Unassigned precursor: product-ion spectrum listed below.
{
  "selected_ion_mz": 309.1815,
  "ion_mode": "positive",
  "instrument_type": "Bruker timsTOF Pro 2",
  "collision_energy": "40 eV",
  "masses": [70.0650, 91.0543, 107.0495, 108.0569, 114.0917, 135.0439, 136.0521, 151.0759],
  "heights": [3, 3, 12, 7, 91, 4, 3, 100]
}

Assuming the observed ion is [M+H]+, M is 309.1815 - 1.0073 = 308.1742 Da.
Formula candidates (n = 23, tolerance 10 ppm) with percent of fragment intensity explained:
C16H24N2O4 +2.0 ppm, 100%
C14H21FN6O -6.0 ppm, 54%
C16H25ClN4 -8.3 ppm, 56%
best_formula=C16H24N2O4 ppm_error=+2.0 rdbe=6
Assign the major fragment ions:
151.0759 C9H11O2+, loss of C7H14N2O2
135.0439 C8H7O2+, loss of C8H18N2O2
114.0917 C6H12NO+, loss of C10H13NO3
108.0569 C7H8O+, loss of C9H17N2O3
107.0495 C7H7O+, loss of C9H18N2O3; hydroxybenzyl
Hence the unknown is COc1ccc(CNC(=O)C(C)N2CCOCC2)cc1OC, corresponding to C16H24N2O4.
